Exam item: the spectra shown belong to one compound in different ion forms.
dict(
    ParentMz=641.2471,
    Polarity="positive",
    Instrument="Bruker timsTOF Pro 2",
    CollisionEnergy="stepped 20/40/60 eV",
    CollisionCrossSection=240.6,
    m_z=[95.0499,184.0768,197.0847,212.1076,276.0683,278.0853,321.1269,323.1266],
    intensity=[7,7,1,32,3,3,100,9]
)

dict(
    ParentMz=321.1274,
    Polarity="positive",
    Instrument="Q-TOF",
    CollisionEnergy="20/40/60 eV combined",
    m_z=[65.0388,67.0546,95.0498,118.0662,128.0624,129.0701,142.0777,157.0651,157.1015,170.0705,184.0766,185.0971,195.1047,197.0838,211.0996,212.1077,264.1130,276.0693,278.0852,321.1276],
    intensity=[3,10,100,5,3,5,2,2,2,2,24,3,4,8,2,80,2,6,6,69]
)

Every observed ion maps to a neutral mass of 320.1199 from 641.2471 as [2M+H]+; 320.1201 from 321.1274 as [M+H]+.
- Elemental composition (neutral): C16H20N2O3S
- Which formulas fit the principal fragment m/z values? from the [M+H]+ precursor, 212.1077 C14H14NO+, 197.0838 C13H11NO+, 184.0766 C12H10NO+, 95.0498 C6H7O+, 67.0546 C5H7+
- SMILES: O=S(=O)(c1ccc2c(c1)N(C(=O)C1=CCCC1)CC2)N(C)C
